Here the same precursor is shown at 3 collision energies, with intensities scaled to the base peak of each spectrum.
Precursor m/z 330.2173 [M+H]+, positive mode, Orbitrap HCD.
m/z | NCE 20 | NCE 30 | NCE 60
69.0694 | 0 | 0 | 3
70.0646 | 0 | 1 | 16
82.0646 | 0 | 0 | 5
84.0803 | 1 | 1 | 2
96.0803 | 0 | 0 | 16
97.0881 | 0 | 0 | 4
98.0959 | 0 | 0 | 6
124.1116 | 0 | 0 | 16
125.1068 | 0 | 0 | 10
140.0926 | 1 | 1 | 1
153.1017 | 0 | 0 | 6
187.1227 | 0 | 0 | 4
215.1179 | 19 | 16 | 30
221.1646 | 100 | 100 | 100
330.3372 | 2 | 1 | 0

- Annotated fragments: 221.1646 C13H21N2O+; 215.1179 C13H15N2O+; 125.1068 C7H13N2+; 124.1116 C8H14N+; 96.0803 C6H10N+; 70.0646 C4H8N+
- Top-ranked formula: C19H27N3O2
- Structure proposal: Cc1cc(OCC2CCN(C3CCN(C4CC4)C3=O)CC2)ccn1
